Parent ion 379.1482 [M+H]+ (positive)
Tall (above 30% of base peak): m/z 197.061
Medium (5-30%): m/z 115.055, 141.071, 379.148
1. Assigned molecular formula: C22H22N2O2S
2. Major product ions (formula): 197.061 C13H9O2+, 141.071 C11H9+
3. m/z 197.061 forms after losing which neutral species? C9H14N2S
4. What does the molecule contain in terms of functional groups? amide, benzene ring, piperidine, thiazole
5. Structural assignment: c1cccc(Oc2ccc(C(=O)N3CCC(c4ncc(C)s4)CC3)cc2)c1
6. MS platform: Bruker timsTOF Pro 2
7. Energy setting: stepped 20/40/60 eV
8. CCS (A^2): 197.0
